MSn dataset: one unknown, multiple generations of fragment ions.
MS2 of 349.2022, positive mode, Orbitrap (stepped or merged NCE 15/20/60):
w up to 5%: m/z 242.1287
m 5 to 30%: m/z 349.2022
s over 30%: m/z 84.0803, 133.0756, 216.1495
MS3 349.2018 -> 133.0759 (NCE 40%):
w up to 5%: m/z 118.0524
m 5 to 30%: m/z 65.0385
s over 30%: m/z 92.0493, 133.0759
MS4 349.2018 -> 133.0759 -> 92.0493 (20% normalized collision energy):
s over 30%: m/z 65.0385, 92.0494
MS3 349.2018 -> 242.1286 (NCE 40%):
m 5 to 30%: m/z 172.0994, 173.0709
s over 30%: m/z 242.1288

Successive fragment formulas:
C21H25N4O+ -(C13H16N2O)-> C8H9N2+ -(C2H3N)-> C6H6N+
C21H25N4O+ -(C7H9N)-> C14H16N3O+
Q: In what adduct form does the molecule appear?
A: [M+H]+
Q: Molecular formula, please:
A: C21H24N4O
Q: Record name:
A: N-benzyl-2-(1-methyl-1H-1,3-benzodiazol-2-yl)piperidine-1-carboxamide
Q: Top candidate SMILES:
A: Cn1c(C2CCCCN2C(=O)NCc2ccccc2)nc2ccccc21
